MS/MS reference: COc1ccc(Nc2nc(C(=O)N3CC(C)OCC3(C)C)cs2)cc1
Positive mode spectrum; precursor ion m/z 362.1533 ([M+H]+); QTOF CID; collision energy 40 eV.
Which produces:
abundant (> 30 %):
205.0438 233.0387
less abundant (5–30 %):
134.0610 164.0175 165.0254 190.0207 251.0493 290.0966
low abundance (≤ 5 %):
217.0311 232.0551
